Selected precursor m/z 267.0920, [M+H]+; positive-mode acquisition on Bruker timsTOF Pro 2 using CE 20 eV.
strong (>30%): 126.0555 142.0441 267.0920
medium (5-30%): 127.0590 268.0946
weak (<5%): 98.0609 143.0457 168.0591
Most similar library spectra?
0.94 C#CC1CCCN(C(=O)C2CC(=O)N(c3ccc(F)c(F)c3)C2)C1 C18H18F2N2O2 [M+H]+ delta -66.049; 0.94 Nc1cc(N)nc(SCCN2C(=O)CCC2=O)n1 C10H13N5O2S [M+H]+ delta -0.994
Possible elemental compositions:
C11H20ClO3P (+3.2 ppm), C11H14N4O2S (+3.7 ppm), C10H16ClFN2O3 (+5.2 ppm), C5H14ClF3N6O (-8.4 ppm); 27 CHNOPSFCl formulas within 10 ppm
Determine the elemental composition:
C11H14N4O2S
Peak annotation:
142.0441 C5H8N3S+, 126.0555 C6H8NO2+, 98.0609 C5H8NO+
Structure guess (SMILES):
Cc1cc(N)nc(SCCN2C(=O)CCC2=O)n1
